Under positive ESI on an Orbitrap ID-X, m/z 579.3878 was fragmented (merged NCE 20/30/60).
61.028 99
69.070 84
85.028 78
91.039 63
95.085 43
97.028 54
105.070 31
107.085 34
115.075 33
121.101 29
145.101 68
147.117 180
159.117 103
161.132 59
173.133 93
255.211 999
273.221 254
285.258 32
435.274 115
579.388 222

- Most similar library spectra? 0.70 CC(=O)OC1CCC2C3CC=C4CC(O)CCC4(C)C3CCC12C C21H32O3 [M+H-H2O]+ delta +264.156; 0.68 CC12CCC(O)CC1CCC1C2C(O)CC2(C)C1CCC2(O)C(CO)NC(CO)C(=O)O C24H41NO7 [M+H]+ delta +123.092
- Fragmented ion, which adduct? [M+H]+
- What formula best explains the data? C33H54O8
- What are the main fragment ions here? 273.221 C19H29O+; 255.211 C19H27+; 147.117 C11H15+
- Assign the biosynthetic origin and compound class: Terpenoids; Steroids
- Can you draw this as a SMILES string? CC1CCC2(OC1)OC1CC3C4CCC5CC(OC6OC(CO)C(O)C(O)C6O)CCC5(C)C4CCC3(C)C1C2C
- Assigned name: TIMOSAPONIN A1
- Known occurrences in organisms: Anemarrhena asphodeloides, Solanum melongena and others
